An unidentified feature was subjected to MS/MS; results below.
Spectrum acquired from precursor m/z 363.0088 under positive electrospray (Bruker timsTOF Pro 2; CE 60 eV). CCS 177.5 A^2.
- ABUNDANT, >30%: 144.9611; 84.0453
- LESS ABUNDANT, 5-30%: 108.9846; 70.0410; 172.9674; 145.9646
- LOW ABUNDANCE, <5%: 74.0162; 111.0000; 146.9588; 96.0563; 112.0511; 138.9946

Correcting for [M+H]+, the parent compound comes out at 363.0088 - 1.0073 = 362.0015 Da.
Taking C12H12Cl2N4O3S from the 171 candidates at 10 ppm (+2.2 ppm error, RDBE 8).
Fragment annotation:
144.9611 C6H3Cl2+, loss of C6H10N4O3S
111.0000 C6H4Cl+, loss of C6H9ClN4O3S
108.9846 C6H2Cl+, loss of C6H11ClN4O3S
84.0453 C4H6NO+, loss of C8H7Cl2N3O2S
74.0162 C6H2+, loss of C6H11Cl2N4O3S
70.0410 C2H4N3+, loss of C10H9Cl2NO3S
Structural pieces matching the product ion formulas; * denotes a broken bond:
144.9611 *c1cc(Cl)cc(Cl)c1
84.0453 *C1COCCN1*
70.0410 *c1nc[nH]n1
Conclusion: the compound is O=S(=O)(c1cc(Cl)cc(Cl)c1)N1CCOCC1c1nc[nH]n1, formula C12H12Cl2N4O3S.
